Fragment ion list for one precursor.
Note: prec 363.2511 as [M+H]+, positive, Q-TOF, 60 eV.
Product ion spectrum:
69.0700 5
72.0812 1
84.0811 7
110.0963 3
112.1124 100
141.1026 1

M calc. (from [M+H]+): 363.2511 - 1.0073 = 362.2438 Da
A 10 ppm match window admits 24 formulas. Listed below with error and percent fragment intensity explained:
C18H30N6O2 +2.2 ppm, 100%
C13H31ClN10 +4.6 ppm, 100%
C17H34N2O6 +5.9 ppm, 100%
C13H28F2N10 -7.8 ppm, 100%
C16H29F3N6 +9.0 ppm, 100%
Both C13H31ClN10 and C18H30N6O2 rationalize the MS/MS pattern to the same extent, and the correct formula is C18H30N6O2 (+2.2 ppm, RDBE 7).
Interpreting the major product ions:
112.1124 C7H14N+, loss of C11H17N5O2
84.0811 C5H10N+, loss of C13H21N5O2; tetrahydropyridinium (piperidine type)
69.0700 C5H9+, loss of C13H22N6O2
Which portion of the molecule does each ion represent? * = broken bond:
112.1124 *CCN1CCCCC1
84.0811 *N1CCCCC1
69.0700 *CCCCC*
It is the C18H30N6O2 compound drawn as CCN1CCCN(C(=O)Nc2cnn(CCN3CCCCC3)c2)CC1=O.
